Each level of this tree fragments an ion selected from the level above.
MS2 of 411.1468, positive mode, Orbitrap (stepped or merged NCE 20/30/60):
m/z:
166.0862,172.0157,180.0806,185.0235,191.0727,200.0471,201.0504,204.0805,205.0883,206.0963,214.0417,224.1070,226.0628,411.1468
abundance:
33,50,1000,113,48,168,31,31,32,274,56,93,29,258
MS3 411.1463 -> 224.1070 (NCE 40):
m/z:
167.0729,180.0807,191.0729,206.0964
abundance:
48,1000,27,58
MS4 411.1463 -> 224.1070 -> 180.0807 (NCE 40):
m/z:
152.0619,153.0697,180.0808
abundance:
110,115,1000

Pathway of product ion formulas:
C23H24ClN2O3+ -(C8H10ClNO2)-> C15H14NO+ -(C2H4O)-> C13H10N+
1. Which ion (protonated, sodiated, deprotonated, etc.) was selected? [M+H]+
2. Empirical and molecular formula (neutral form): C23H23ClN2O3
3. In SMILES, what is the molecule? COc1cc(NCC(O)Cn2c3ccccc3c3ccccc32)c(OC)cc1Cl
